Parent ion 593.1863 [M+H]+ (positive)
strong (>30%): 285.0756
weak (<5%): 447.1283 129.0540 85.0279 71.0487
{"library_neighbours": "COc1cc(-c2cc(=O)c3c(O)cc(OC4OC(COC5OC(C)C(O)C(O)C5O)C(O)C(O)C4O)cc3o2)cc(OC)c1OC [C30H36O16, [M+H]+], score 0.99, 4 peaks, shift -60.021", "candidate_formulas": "C28H32O14 (-0.3 ppm), C20H30ClF5N8O3S (+3.4 ppm), C23H33ClF4N2O9 (-3.5 ppm); 418 CHNOPSFCl formulas within 5 ppm", "formula": "C28H32O14", "class": "Flavonoids", "np_class": "Shikimates and Phenylpropanoids; Flavonoids", "name": "Linarin", "smiles": "COc1ccc(-c2cc(=O)c3c(O)cc(OC4OC(COC5OC(C)C(O)C(O)C5O)C(O)C(O)C4O)cc3o2)cc1", "reported_from": "Buddleja officinalis, Cirsium japonicum, Chrysanthemum x morifolium and others", "instrument": "Orbitrap ID-X", "collision_energy": "NCE 30%"}
